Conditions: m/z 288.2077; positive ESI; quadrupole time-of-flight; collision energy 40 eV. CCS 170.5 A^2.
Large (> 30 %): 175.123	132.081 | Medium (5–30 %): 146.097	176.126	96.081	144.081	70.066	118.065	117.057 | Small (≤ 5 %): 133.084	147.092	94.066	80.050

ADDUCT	[M+H]+
NEUTRAL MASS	287.1998
CANDIDATE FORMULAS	C17H25N3O (+2.3 ppm), C15H30NO2P (-3.5 ppm), C10H22FN9 (+7.7 ppm); 8 CHNOPSFCl formulas within 10 ppm
FORMULA	C17H25N3O
SMILES	O=C(CN1CCC(c2ccccn2)CC1)N1CCCCC1
NAME	1-(piperidin-1-yl)-2-[4-(pyridin-2-yl)piperidin-1-yl]ethan-1-one
